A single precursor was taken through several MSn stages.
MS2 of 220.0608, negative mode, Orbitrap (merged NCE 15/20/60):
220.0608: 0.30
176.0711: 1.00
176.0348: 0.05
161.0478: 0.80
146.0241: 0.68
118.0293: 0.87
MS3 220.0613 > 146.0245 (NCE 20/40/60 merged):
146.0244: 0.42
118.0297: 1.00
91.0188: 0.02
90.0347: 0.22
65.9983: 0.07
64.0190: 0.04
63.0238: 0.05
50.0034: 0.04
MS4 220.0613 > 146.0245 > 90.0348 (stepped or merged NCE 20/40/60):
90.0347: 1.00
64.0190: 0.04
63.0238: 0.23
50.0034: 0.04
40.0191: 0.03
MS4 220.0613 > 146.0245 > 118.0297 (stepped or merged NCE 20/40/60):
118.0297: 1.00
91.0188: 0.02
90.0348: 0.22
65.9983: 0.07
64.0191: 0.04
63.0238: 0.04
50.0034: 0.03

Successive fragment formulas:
C11H10NO4- -(C3H6O2)-> C8H4NO2- -(C2O2)-> C6H4N-
C11H10NO4- -(C3H6O2)-> C8H4NO2- -(CO)-> C7H4NO-
{"adduct": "[M-H]-", "formula": "C11H11NO4", "smiles": "COc1cc(OC)c2[nH]c(C(=O)O)cc2c1"}
